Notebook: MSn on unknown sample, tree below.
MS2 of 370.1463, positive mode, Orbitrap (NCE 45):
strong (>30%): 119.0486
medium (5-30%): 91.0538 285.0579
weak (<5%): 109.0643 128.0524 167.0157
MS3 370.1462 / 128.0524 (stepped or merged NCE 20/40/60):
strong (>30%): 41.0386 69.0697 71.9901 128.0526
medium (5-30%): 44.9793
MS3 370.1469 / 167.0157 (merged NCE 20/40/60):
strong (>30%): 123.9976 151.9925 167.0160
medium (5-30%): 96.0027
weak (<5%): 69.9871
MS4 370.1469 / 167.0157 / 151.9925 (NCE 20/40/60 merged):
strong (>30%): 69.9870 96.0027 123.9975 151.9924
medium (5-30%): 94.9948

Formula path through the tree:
C21H24NO3S+, minus C15H14O3 gives C6H10NS+
C21H24NO3S+, minus C13H17NO gives C8H7O2S+, minus CH3 gives C7H4O2S+
Q: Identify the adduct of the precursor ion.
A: [M+H]+
Q: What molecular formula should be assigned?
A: C21H23NO3S
Q: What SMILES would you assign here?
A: COc1ccc(C(=S)N2CCCCC2)cc1OC(=O)c1cccc(C)c1
